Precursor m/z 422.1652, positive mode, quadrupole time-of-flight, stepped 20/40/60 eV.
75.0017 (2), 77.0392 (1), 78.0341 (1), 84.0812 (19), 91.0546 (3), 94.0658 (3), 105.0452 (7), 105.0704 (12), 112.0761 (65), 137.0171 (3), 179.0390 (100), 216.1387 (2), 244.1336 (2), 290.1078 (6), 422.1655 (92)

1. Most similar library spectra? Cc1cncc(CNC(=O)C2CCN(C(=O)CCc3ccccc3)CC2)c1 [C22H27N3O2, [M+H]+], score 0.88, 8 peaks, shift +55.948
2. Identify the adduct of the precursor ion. [M+H]+
3. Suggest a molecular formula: C22H23N5O2S
4. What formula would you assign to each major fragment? 179.0390 C7H7N4S+; 112.0761 C6H10NO+; 105.0704 C8H9+; 105.0452 C6H5N2+; 84.0812 C5H10N+
5. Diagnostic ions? 91.0546 = benzyl/tropylium; 84.0812 = tetrahydropyridinium (piperidine type)
6. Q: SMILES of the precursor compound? O=C(Nc1nnc(-c2ccccn2)s1)C1CCN(C(=O)CCc2ccccc2)CC1
